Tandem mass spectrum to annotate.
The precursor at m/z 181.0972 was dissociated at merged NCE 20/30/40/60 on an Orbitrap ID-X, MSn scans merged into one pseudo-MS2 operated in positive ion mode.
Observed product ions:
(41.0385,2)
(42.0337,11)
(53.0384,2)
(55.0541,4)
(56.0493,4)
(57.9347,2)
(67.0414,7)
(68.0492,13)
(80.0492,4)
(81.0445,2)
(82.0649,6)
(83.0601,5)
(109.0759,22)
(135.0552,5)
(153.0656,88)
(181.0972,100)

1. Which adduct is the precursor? [M+H]+
2. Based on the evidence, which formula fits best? C9H12N2O2
3. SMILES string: O=C(O)c1cnn(C)c1C1CCC1
